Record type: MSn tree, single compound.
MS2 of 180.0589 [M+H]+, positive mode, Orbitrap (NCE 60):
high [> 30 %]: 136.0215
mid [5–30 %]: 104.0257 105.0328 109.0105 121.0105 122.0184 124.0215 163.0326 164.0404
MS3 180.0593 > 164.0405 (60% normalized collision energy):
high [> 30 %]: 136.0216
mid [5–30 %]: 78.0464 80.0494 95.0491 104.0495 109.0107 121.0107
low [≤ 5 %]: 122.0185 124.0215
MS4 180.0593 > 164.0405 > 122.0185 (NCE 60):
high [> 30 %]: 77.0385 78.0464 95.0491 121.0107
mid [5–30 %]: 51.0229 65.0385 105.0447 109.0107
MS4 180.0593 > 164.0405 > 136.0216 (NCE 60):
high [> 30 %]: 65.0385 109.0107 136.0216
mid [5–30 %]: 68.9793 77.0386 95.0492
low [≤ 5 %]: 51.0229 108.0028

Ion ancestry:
C8H10N3S+ -(H2N)-> C8H8N2S+ -(CH2N2)-> C7H6S+
C8H10N3S+ -(H2N)-> C8H8N2S+ -(CH2N)-> C7H6NS+
1. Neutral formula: C8H9N3S
2. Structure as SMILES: Cn1c(=NN)sc2ccccc21
3. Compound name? Besthorn's hydrazone
